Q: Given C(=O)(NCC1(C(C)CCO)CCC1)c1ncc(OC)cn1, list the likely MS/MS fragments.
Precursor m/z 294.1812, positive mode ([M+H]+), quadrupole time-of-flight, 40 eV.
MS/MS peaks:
67.0546 5
79.0545 7
81.0701 23
82.0291 4
95.0861 8
109.0404 100
127.0506 2
137.0355 85
154.0621 11
CCS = 167.8
